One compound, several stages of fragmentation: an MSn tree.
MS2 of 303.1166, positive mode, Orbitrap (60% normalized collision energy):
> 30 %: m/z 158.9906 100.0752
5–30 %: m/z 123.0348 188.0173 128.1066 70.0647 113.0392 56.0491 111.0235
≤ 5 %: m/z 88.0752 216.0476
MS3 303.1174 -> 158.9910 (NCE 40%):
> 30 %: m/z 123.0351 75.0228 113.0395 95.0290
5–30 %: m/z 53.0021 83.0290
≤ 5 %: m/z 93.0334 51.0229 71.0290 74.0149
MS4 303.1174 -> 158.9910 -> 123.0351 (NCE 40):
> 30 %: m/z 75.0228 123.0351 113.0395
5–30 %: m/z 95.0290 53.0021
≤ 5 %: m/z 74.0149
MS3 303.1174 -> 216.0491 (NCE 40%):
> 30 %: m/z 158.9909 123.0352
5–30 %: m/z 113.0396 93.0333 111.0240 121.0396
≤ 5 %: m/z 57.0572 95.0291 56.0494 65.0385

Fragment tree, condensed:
C13H20FN2O3S+ -(C7H16N2O)-> C6H4FO2S+
C13H20FN2O3S+ -(C4H9NO)-> C9H11FNO2S+
{"adduct": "[M+H]+", "formula": "C13H19FN2O3S", "name": "2-fluoro-N-(3-morpholin-4-ylpropyl)benzenesulfonamide", "smiles": "O=S(=O)(NCCCN1CCOCC1)c1ccccc1F"}
